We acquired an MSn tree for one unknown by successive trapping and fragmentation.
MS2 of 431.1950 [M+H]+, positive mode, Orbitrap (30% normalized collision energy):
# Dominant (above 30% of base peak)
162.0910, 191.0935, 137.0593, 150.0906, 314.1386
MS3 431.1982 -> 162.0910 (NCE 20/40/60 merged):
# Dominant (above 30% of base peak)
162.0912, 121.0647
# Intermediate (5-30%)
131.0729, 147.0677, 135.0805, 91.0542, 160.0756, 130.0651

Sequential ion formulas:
C26H27N2O4+ -(C16H15NO3)-> C10H12NO+
Provide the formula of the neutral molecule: C26H26N2O4
Which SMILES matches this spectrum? COc1ccc(OCC(=O)NCC(c2ccc(OC)cc2)c2c[nH]c3ccccc23)cc1
